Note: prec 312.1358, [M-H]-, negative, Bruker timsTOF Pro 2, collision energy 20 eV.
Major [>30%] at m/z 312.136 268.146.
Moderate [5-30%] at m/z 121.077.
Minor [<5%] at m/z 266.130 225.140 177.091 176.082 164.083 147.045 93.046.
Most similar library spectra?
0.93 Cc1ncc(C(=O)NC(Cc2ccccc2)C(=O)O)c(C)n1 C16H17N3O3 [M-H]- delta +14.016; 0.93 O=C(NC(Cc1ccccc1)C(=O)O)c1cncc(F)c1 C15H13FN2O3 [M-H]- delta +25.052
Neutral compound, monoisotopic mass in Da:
313.1426
Which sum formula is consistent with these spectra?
C17H19N3O3
Precursor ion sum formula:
C17H18N3O3-
What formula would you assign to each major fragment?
268.146 C16H18N3O-, 266.130 C16H16N3O-, 176.082 C9H10N3O-, 147.045 C9H7O2-, 121.077 C7H9N2-
Connectivity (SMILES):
CC(C)c1ncncc1C(=O)NC(Cc1ccccc1)C(=O)O
